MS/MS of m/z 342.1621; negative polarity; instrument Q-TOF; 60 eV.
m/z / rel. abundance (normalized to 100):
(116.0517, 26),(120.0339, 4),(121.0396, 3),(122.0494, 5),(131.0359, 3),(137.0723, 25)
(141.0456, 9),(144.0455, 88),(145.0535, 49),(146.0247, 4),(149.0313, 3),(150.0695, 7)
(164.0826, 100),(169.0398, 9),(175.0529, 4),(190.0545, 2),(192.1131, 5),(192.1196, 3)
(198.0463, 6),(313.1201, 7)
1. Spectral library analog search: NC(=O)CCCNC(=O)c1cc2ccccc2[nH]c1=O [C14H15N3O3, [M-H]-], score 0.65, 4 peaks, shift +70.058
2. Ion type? [M-H]-
3. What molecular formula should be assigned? C19H22FN3O2
4. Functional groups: amide; tertiary amine; benzene ring; piperidine; aryl fluoride
5. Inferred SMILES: Cc1c(NC(=O)C2CCN(C3CC3)CC2)noc1-c1ccccc1F
